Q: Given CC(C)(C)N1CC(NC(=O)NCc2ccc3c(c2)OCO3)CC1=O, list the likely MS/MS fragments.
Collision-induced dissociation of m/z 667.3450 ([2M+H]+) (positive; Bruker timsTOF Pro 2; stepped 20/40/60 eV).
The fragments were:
* 84.045 = 5 = C4H6NO+
* 101.071 = 2 = C4H9N2O+
* 135.045 = 36 = C8H7O2+
* 140.107 = 4 = C8H14NO+
* 156.077 = 5 = C6H10N3O2+
* 157.134 = 5 = C8H17N2O+
* 195.076 = 8 = C9H11N2O3+
* 278.115 = 20 = C13H16N3O4+
* 334.177 = 100 = C17H24N3O4+
CCS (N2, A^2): 251.0
